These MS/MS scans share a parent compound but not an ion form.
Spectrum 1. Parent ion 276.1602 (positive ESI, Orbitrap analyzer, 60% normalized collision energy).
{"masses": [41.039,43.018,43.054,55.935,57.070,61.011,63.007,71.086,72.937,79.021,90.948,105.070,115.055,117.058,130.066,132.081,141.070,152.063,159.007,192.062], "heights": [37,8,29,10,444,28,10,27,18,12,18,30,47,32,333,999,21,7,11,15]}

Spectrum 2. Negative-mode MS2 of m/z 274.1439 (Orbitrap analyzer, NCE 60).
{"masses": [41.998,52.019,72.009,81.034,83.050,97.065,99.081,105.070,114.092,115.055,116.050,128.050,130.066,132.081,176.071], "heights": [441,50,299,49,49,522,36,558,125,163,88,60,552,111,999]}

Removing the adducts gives 275.1529 from 276.1602 as [M+H]+; 275.1512 from 274.1439 as [M-H]-.
1. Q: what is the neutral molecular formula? C16H21NO3
2. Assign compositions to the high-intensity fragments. from the [M+H]+ precursor, 132.081 C9H10N+; 130.066 C9H8N+; 115.055 C9H7+; 57.070 C4H9+; 41.039 C3H5+
3. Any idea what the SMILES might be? CC(C)(C)CC(=O)N1Cc2ccccc2CC1C(=O)O
